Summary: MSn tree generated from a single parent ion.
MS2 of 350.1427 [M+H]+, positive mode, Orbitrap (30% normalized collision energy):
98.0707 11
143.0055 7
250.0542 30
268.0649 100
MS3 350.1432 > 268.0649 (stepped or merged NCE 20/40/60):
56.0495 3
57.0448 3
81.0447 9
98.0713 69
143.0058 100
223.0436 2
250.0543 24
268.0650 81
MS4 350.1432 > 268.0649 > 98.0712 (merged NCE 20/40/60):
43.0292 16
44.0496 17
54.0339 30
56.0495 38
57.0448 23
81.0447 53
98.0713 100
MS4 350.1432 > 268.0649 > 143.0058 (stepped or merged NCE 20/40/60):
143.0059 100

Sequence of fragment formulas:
C18H22ClFN3O+ -(C6H10)-> C12H12ClFN3O+ -(C8H4ClFO)-> C4H8N3+
C18H22ClFN3O+ -(C6H10)-> C12H12ClFN3O+ -(C5H7N3O)-> C7H5ClF+
From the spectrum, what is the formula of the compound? C18H21ClFN3O
SMILES: Cc1cc(NC(=O)Cc2ccc(F)c(Cl)c2)n(C2CCCCC2)n1
